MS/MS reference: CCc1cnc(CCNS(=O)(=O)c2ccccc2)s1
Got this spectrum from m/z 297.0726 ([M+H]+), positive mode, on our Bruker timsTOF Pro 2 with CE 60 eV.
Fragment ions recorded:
faint, <5%: 72.0031; 80.0494; 85.0109; 97.0113; 99.0272 | moderate, 5-30%: 70.9954; 87.0264; 112.0224; 125.0302; 127.0453; 128.0532; 140.0537 | intense, >30%: 77.0389
